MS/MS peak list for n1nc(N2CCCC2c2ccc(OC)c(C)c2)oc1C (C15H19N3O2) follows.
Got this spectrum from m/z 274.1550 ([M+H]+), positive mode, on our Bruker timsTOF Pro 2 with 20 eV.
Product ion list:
152.0827:59[C7H10N3O+] 160.0892:5 162.0923:11[C10H12NO+] 175.1123:100[C12H15O+] 189.1029:5 274.1560:82[C15H20N3O2+]
CCS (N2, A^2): 163.7
